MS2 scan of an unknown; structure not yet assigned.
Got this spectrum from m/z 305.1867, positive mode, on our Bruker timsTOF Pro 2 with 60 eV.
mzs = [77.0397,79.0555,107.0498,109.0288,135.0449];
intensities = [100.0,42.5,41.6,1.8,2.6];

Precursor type [M+H]+; M(neutral) = 305.1867 - 1.0073 = 304.1794 Da.
Tolerance 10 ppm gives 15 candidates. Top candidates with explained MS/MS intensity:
C10H24N8OS +0.1 ppm, 100%
C14H25FN2O4 -1.4 ppm, 99%
C17H24N2O3 +2.4 ppm, 100%
C11H25N6O2P +5.8 ppm, 99%
C10H21FN8O2 +7.5 ppm, 99%
Fragment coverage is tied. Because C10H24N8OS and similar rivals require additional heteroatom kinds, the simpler C17H24N2O3 is chosen (+2.4 ppm; RDBE 7).
Assign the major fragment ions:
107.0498 C7H7O+, loss of C10H18N2O2
79.0555 C6H7+, loss of C11H18N2O3
77.0397 C6H5+, loss of C11H20N2O3
Here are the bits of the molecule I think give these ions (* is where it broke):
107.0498 *c1ccoc1C1CC1
So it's CN(C)C(=O)CC1CCN(C(=O)c2ccoc2C2CC2)CC1, which fits C17H24N2O3.
